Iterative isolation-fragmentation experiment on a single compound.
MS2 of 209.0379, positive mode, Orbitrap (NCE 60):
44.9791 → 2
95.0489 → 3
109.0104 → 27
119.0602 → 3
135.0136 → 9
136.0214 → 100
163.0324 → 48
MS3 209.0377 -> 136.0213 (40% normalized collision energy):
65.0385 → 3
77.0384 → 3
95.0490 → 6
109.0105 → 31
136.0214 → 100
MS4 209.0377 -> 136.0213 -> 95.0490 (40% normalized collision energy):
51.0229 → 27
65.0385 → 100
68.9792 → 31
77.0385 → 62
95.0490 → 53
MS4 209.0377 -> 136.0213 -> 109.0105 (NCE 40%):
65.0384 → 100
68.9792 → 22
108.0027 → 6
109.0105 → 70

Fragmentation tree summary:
C9H9N2O2S+ -(C2H3NO2)-> C7H6NS+ -(CHN)-> C6H5S+
Adduct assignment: [M+H]+. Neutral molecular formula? C9H8N2O2S. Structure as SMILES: O=C(O)CNc1nc2ccccc2s1.
